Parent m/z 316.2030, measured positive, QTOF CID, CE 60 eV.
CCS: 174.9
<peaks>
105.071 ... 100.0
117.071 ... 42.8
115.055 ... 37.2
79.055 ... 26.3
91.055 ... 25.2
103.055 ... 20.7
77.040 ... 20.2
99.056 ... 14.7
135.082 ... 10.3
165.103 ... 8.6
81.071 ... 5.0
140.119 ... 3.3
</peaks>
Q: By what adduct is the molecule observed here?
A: [M+H]+
Q: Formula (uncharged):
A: C18H25N3O2
Q: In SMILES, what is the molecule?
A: Cc1nnc(CC2CCC(NC(C)c3cccc(CO)c3)C2)o1
Q: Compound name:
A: [3-(1-{[(1S,3R)-3-[(5-methyl-1,3,4-oxadiazol-2-yl)methyl]cyclopentyl]amino}ethyl)phenyl]methanol
